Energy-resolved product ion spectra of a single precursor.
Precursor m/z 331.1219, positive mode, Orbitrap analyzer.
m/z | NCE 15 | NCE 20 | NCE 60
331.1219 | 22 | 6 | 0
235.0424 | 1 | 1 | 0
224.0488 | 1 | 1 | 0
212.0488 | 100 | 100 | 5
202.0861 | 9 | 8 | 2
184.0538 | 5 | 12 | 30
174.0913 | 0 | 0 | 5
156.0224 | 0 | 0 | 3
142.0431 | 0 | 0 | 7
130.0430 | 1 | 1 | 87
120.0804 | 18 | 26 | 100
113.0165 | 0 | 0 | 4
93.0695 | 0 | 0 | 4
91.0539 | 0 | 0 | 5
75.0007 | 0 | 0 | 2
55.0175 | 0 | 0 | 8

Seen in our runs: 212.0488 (C8H10N3O2S+) tops the low-energy scan, 120.0804 (C8H10N+) tops the high-energy scan.
- What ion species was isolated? [M+H]+
- Assigned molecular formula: C16H18N4O2S
- Putative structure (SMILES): C1(C(=O)Nc2nnc(CC)s2)CC(=O)N(c2cccc(C)c2)C1
